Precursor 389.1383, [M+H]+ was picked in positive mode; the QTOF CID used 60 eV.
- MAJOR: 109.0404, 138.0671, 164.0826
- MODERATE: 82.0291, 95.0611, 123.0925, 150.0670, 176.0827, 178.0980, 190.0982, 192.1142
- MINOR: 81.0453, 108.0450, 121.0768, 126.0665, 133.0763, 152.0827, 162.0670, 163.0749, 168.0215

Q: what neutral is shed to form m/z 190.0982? C9H10ClNO2
Top-ranked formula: C19H21ClN4O3
From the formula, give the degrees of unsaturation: 11
Assigned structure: COc1ccnc(N2CCC(C(=O)N3CCOc4c(Cl)cccc43)CC2)n1
